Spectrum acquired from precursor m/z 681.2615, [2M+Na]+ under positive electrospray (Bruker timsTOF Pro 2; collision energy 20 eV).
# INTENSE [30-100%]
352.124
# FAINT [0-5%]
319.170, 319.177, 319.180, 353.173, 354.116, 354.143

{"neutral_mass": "329.1351", "formula": "C15H18F3N3O2", "precursor_ion": "C30H36F6N6NaO4+"}
